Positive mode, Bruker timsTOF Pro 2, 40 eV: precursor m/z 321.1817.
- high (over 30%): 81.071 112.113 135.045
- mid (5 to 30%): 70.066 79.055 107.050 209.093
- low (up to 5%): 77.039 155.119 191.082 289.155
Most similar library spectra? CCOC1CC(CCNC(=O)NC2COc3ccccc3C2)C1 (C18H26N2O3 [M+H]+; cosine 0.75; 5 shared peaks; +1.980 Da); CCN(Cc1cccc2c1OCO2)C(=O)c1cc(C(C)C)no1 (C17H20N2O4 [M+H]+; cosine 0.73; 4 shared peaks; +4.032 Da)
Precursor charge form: [M+H]+
Neutral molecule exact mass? 320.1736
State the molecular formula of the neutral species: C17H24N2O4
Label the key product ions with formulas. 135.045 C8H7O2+; 112.113 C7H14N+; 107.050 C7H7O+; 81.071 C6H9+; 79.055 C6H7+
Identify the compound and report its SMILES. COC1CCC(N(C)C(=O)NCc2ccc(C(=O)O)cc2)CC1
